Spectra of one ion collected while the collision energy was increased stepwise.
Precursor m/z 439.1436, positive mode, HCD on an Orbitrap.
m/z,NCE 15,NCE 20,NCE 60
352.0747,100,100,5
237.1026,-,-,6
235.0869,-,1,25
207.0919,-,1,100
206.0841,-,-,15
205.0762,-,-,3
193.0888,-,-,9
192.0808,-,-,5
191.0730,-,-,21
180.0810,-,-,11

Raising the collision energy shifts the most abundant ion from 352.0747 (C18H14N3O3S+) to 207.0919 (C14H11N2+).
- The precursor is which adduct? [M+H]+
- Interpreted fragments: 352.0747 C18H14N3O3S+; 235.0869 C15H11N2O+; 207.0919 C14H11N2+
- Which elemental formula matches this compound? C22H22N4O4S
- Report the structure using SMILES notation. O=C1Nc2ccc(CN3C(=O)CSC3=O)cc2C1=Cc1cc(CN2CCOCC2)c[nH]1
